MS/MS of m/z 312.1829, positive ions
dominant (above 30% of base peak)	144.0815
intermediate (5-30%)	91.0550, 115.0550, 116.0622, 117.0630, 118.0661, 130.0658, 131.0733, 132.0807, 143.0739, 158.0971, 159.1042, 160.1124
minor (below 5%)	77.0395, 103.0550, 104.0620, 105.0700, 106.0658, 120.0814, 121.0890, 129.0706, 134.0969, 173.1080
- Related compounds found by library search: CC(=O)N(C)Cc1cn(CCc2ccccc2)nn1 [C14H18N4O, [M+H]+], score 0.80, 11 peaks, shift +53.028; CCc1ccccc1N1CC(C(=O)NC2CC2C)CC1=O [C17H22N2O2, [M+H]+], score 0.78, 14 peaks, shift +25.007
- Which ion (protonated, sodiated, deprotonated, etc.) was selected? [M+H]+
- Formulas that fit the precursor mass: C17H21N5O (+3.3 ppm), C17H29NS2 (+4.8 ppm), C14H27F2NO2S (+8.2 ppm); 19 CHNOPSFCl formulas within 10 ppm
- What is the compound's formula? C17H21N5O
- Annotated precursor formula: C17H22N5O+
- Which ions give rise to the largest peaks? 158.0971 C11H12N+; 144.0815 C10H10N+; 131.0733 C9H9N+; 130.0658 C9H8N+; 115.0550 C9H7+
- Please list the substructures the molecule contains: amide; aniline nitrogen; benzene ring
- Which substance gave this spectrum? N,N-dimethyl-4-{1-[3-(1H-1,2,4-triazol-1-yl)azetidine-1-carbonyl]cyclopropyl}aniline
- Structure, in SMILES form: CN(C)c1ccc(C2(C(=O)N3CC(n4cncn4)C3)CC2)cc1
- Instrument: Bruker timsTOF Pro 2
- Energy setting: 60 eV
- CCS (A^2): 168.9
